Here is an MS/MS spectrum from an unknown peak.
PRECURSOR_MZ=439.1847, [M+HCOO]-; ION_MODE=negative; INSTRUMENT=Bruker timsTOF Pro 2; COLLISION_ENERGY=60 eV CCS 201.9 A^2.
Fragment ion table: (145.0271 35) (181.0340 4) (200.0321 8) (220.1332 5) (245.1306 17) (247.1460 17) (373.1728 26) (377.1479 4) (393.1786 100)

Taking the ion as [M+HCOO]-, the neutral mass is 439.1847 - 44.9982 = 394.1865 Da.
Mass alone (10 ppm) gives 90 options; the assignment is C21H25F3N2O2, error -0.8 ppm, RDBE 9.
Fragment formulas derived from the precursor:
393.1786 C21H24F3N2O2-, loss of formic acid from the adduct (CH2O2)
377.1479 C20H20F3N2O2-, loss of C2H6O2
373.1728 C21H23F2N2O2-, loss of CH3FO2
220.1332 C13H18NO2-, loss of C9H8F3NO2
145.0271 C7H4F3-, loss of C15H22N2O4
Which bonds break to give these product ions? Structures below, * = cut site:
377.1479 *C(=O)NC12CC3CC(C1)CC(C(=O)NCc1cccc(C(F)(F)F)c1)(C3)C2
220.1332 *C(=O)C12CC3CC(CC(NC(C)=O)(C3)C1)C2
145.0271 *c1cccc(C(F)(F)F)c1
Final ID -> CC(=O)NC12CC3CC(C1)CC(C(=O)NCc1cccc(C(F)(F)F)c1)(C3)C2 | C21H25F3N2O2
